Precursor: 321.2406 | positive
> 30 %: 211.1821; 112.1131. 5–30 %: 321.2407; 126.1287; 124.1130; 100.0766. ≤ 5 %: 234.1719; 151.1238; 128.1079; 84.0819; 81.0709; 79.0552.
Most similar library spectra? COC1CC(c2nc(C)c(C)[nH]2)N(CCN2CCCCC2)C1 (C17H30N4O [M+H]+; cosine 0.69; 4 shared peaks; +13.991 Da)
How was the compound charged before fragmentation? [M+H]+
Monoisotopic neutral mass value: 320.2325
Which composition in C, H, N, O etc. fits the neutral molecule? C16H28N6O
Canonical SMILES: CC(c1nnnn1C1CC1)N1CCCCC1CN1CCOCC1
Annotated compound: 4-({1-[1-(1-cyclopropyl-1H-1,2,3,4-tetrazol-5-yl)ethyl]piperidin-2-yl}methyl)morpholine
Instrument: Bruker timsTOF Pro 2
Energy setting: stepped 20/40/60 eV
Collision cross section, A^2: 174.2
